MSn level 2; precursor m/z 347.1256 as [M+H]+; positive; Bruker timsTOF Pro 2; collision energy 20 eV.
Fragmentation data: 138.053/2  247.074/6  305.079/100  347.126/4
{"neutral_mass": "346.1174", "fragments": "305.079 C9H16F3N2O4S+, 247.074 C9H15N2O4S+", "neutral_losses": "C3H6 (propene) to 305.079", "formula": "C12H21F3N2O4S", "groups": "amide; sulfonamide; pyrrolidine; trifluoromethyl", "smiles": "CC(C)OCC(=O)N1CC(C(F)(F)F)C(S(=O)(=O)N(C)C)C1"}
